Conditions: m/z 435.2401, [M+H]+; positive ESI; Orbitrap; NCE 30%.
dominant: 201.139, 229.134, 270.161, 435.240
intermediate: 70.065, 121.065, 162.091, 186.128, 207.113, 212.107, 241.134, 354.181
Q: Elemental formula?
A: C25H30N4O3
Q: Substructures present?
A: amide, lactam, methoxy, tertiary amine, benzene ring, piperidine
Q: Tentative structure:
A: COc1cccc(CNC(=O)CN2CCC3(CC2)N=C(c2ccc(C)c(C)c2)C(=O)N3)c1
